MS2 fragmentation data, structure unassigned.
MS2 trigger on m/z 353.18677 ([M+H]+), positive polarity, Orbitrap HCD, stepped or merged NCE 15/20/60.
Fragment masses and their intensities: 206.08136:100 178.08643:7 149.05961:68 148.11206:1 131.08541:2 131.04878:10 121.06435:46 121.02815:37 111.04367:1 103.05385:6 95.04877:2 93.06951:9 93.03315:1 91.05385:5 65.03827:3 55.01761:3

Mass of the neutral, [M+H]+ basis: 353.18677 - 1.0073 = 352.1795 Da
25 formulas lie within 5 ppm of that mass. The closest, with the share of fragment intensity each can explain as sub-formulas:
C14H24N8OS +0.3 ppm, 87%
C18H25FN2O4 -1.0 ppm, 100%
C21H24N2O3 +2.3 ppm, 100%
C16H25ClN6O +4.7 ppm, 66%
Tied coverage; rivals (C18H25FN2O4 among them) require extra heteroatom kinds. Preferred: C21H24N2O3, +2.3 ppm, RDBE 11.
Proposed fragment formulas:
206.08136 C11H12NO3+, loss of C10H13N
149.05961 C9H9O2+, loss of C12H16N2O
131.04878 C9H7O+, loss of C12H18N2O2
121.06435 C8H9O+, loss of C13H16N2O2
121.02815 C7H5O2+, loss of C14H20N2O
Bond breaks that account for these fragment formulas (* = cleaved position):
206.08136 *C(=O)CNC(=O)c1ccccc1OCC
149.05961 *C(=O)c1ccccc1OCC
121.06435 *c1ccccc1OCC
121.02815 *Oc1ccccc1C(*)=O
Assigned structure CCOc1ccccc1C(=O)NCC(=O)NC1CC(c2ccccc2)C1; molecular formula C21H24N2O3.
